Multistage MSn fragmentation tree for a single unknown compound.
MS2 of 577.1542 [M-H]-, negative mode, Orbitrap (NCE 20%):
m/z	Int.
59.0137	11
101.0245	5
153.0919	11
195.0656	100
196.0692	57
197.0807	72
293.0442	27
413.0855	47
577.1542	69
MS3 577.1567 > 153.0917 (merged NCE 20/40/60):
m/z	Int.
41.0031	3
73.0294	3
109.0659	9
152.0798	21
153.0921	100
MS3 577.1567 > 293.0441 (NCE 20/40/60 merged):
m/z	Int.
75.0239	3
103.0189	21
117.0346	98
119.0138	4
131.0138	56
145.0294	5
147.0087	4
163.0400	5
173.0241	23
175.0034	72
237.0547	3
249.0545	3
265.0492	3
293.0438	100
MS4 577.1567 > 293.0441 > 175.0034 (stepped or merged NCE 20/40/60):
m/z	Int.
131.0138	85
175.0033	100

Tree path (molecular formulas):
C27H29O14- -(C10H20O9)-> C17H9O5- -(C8H6O)-> C9H3O4-
What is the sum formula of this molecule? C27H30O14
Identify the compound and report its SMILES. CC1OC(OC2C(c3c(O)cc4oc(-c5ccc(O)cc5)cc(=O)c4c3O)OC(CO)C(O)C2O)C(O)C(O)C1O
Which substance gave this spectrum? isovitexin 2''-O-rhamnoside
Anyone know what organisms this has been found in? Tripterospermum japonicum, Tripterospermum chinense and 2 more
